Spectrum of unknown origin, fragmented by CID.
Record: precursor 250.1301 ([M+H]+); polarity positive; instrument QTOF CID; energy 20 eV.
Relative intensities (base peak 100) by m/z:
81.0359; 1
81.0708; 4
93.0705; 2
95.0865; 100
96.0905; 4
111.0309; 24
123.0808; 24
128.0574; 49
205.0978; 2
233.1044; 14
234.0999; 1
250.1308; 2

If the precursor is [M+H]+, then M = 250.1301 - 1.0073 = 249.1228 Da.
Note: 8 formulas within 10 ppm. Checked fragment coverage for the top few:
C11H15N5O2 +1.0 ppm, 98%
C8H16FN5O3 -3.6 ppm, 98%
C9H20N3O3P -5.6 ppm, 98%
Tie-break: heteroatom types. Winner C11H15N5O2 (+1.0 ppm, RDBE 7); runner-up C8H16FN5O3 needs more element kinds.
Fragment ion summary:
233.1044 C11H13N4O2+, loss of ammonia (H3N)
128.0574 C3H6N5O+, loss of C8H10O
123.0808 C8H11O+, loss of C3H5N5O
111.0309 C3H3N4O+, loss of C8H13NO
95.0865 C7H11+, loss of C4H5N5O2
Which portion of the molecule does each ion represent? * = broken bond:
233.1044 *C(=O)c1[nH]nnc1NC(=O)CC1=CCCCC1
128.0574 *Nc1nn[nH]c1C(N)=O
123.0808 *C(=O)CC1=CCCCC1
111.0309 *c1nn[nH]c1C(N)=O
Structure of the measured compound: 4-[2-(cyclohex-1-en-1-yl)acetamido]-1H-1,2,3-triazole-5-carboxamide, C11H15N5O2, NC(=O)c1[nH]nnc1NC(=O)CC1=CCCCC1.
